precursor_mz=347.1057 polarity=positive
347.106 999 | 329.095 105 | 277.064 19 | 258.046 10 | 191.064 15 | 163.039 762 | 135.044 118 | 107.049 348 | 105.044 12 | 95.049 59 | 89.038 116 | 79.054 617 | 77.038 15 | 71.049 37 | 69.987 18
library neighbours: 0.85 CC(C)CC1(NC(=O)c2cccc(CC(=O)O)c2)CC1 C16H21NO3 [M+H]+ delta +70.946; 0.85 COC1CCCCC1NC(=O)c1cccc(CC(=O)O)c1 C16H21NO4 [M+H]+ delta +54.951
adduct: [M+H]+
candidate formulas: C17H18N2O4S (-0.9 ppm), C20H14F4O (+1.0 ppm), C12H13F3N6O3 (-4.9 ppm); 49 CHNOPSFCl formulas within 5 ppm
formula: C17H18N2O4S
fragments: 163.039 C9H7O3+; 107.049 C7H7O+; 79.054 C6H7+
groups: carboxylic acid, amide, benzene ring, thiazole
smiles: O=C(O)Cc1cccc(C(=O)Nc2ncc(CC3CCCO3)s2)c1
instrument: Orbitrap ID-X, MSn scans merged into one pseudo-MS2
collision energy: NCE 15/20/40/60 merged
